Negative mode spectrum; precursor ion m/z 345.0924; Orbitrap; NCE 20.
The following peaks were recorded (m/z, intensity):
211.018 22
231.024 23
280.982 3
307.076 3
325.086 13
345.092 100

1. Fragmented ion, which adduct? [M-H]-
2. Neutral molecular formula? C14H19FN2O5S
3. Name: 4-(3-acetamido-4-fluorobenzenesulfonamido)-4-methylpentanoic acid
4. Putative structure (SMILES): CC(=O)Nc1cc(S(=O)(=O)NC(C)(C)CCC(=O)O)ccc1F
